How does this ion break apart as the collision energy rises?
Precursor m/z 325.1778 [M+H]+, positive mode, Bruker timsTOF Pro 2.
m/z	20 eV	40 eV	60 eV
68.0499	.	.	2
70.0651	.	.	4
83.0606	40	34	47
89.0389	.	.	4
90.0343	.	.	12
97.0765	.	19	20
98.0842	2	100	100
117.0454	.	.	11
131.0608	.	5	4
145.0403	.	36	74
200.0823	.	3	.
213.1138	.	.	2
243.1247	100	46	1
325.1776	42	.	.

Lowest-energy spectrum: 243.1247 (C13H15N4O+) on top. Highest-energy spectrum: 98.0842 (C5H10N2+) on top.
fragments: 243.1247 C13H15N4O+; 145.0403 C8H5N2O+; 117.0454 C7H5N2+; 98.0842 C5H10N2+; 97.0765 C5H9N2+; 90.0343 C6H4N+; 83.0606 C4H7N2+
formula: C17H20N6O
smiles: CN1CCN(C(=O)c2n[nH]c3ccccc23)CC1c1nccn1C
